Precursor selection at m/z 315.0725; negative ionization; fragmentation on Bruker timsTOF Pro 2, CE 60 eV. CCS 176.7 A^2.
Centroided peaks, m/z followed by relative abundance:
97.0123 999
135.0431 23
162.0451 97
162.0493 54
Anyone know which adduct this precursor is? [M-H]-
Give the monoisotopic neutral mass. 316.0794
The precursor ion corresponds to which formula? C15H12FN4OS-
Write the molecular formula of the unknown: C15H13FN4OS
rdbe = 11
Detected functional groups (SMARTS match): amide; benzene ring; thiophene; aryl fluoride
Resolved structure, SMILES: Cc1ccsc1C(=O)NCc1nc(-c2ccc(F)cc2)n[nH]1
